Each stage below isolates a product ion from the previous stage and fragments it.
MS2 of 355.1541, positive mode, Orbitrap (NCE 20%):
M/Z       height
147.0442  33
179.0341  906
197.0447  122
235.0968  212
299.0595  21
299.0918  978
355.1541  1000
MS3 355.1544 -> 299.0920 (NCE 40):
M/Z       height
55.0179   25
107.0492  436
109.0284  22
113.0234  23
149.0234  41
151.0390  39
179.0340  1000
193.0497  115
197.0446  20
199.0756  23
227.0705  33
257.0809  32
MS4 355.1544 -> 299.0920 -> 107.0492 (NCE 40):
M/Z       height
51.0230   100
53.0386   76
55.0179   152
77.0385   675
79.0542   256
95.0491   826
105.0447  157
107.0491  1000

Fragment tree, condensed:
C21H23O5+ -(C4H8)-> C17H15O5+ -(C10H8O4)-> C7H7O+
ADDUCT	[M+H]+
FORMULA	C21H22O5
SMILES	COc1cc(O)c(CC=C(C)C)c2c1C(=O)CC(c1ccc(O)cc1)O2
NAME	Isoxanthohumol(Sophora)
